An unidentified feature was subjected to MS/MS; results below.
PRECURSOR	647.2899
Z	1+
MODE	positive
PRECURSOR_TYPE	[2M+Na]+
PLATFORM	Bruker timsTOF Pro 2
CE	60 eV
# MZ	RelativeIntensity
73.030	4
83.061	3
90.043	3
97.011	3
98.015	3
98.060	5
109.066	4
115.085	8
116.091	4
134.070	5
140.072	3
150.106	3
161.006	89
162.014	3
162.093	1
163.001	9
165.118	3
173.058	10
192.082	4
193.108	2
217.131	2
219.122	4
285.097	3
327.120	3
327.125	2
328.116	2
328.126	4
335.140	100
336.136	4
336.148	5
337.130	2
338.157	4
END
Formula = C15H24N2O3S
Smiles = CC(C)CC(NC(=O)N1CCOC(CO)C1)c1cccs1
